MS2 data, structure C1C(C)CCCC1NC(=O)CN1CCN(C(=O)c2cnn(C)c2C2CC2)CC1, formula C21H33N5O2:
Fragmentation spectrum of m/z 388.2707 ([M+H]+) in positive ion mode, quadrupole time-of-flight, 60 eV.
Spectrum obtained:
strong (>30%): 121.0765
medium (5-30%): 94.0658 149.0714 80.0502 105.0454 106.0529 93.0580
weak (<5%): 93.0456
Collision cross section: 212.3
